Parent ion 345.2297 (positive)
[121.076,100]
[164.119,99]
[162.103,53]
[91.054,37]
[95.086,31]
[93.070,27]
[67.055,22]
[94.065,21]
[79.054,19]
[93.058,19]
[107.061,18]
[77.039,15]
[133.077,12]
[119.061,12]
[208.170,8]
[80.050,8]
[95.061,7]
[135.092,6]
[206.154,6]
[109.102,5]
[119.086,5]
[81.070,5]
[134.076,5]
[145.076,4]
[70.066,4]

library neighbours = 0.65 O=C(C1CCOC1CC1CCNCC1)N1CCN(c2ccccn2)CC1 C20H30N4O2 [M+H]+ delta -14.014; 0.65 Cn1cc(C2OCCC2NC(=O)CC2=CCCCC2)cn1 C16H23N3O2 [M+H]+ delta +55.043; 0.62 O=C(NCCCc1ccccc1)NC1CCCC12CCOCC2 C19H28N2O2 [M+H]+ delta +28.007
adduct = [M+H]+
candidate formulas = C16H29FN4O3 (+0.2 ppm), C19H28N4O2 (+3.5 ppm), C16H29F5N2 (-7.7 ppm), C24H28N2 (-8.2 ppm); 21 CHNOPSFCl formulas within 10 ppm
formula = C19H28N4O2
fragments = 164.119 C9H14N3+; 162.103 C9H12N3+; 121.076 C7H9N2+; 95.086 C7H11+; 94.065 C6H8N+; 93.070 C7H9+; 91.054 C7H7+; 67.055 C5H7+
smiles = c1(C(N)=O)cc(N2CCN(C(=O)CCC3CCCCC3)CC2)ccn1
instrument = Bruker timsTOF Pro 2
collision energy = 60 eV
ccs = 194.5
